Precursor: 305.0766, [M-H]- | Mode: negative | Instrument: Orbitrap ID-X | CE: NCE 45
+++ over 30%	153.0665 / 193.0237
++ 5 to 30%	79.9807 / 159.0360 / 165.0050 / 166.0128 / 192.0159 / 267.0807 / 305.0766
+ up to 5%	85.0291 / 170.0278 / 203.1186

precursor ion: C15H14FN2O2S-
fragments: 193.0237 C9H6FN2S-, 192.0159 C9H5FN2S-, 85.0291 C4H5O2-
formula: C15H15FN2O2S
rdbe: 9
smiles: CC1OCCC1C(=O)Nc1ncc(-c2ccc(F)cc2)s1
